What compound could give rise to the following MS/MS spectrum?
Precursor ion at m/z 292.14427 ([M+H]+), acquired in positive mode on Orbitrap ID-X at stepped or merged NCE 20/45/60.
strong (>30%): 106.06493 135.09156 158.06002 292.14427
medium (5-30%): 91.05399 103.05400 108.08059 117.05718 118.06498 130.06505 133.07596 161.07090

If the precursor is [M+H]+, then M = 292.14427 - 1.0073 = 291.1370 Da.
9 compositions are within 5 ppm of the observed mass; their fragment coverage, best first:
C18H17N3O -0.6 ppm, 100%
C8H15F2N9O +0.8 ppm, 100%
C15H18FN3O2 -4.5 ppm, 100%
Candidate C18H17N3O preferred (-0.6 ppm, RDBE 12); candidates such as C8H15F2N9O achieve the same coverage only with more heteroatom kinds.
Identify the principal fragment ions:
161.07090 C9H9N2O+, loss of C9H9N
158.06002 C10H8NO+, loss of C8H10N2
135.09156 C8H11N2+, loss of C10H7NO
130.06505 C9H8N+, loss of C9H10N2O
118.06498 C8H8N+, loss of C10H10N2O
108.08059 C7H10N+, loss of C11H8N2O
106.06493 C7H8N+, loss of C11H10N2O
103.05400 C8H7+, loss of C10H11N3O
91.05399 C7H7+, loss of C11H11N3O
Structural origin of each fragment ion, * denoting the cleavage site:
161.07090 *C(=O)N1CCc2ncccc2C1
158.06002 *C(=O)c1cc2cccc(C)c2[nH]1
135.09156 *N1CCc2ncccc2C1
130.06505 *c1cc2cccc(C)c2[nH]1
These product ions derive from Cc1cccc2cc(C(=O)N3CCc4ncccc4C3)[nH]c12, molecular formula C18H17N3O.
